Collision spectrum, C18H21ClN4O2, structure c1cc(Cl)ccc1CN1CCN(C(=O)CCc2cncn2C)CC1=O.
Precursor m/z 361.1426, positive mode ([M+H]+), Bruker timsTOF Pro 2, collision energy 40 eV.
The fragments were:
above 30% of base peak: m/z 125.016 [C7H6Cl+]; 361.143 [C18H22ClN4O2+]
5-30%: m/z 95.061 [C5H7N2+]; 109.076 [C6H9N2+]; 137.071 [C7H9N2O+]; 219.069 [C12H12ClN2+]
below 5%: m/z 225.079 [C11H14ClN2O+]
